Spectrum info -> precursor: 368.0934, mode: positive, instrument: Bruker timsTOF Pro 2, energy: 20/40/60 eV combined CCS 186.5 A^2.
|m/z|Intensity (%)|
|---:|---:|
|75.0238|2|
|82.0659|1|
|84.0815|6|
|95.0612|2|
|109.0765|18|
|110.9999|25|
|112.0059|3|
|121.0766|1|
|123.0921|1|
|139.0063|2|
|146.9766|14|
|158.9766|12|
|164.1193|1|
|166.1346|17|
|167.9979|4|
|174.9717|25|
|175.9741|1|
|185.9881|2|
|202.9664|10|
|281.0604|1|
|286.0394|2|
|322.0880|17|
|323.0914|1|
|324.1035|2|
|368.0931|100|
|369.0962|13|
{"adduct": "[M+H]+", "formula": "C17H19Cl2N3O2", "neutral_losses": "CH2O2 (formic acid (or H2O + CO)) to 322.0880", "smiles": "Cn1nccc1C1CCN(C(C(=O)O)c2cccc(Cl)c2Cl)CC1", "name": "2-(2,3-dichlorophenyl)-2-[4-(1-methyl-1H-pyrazol-5-yl)piperidin-1-yl]acetic acid"}
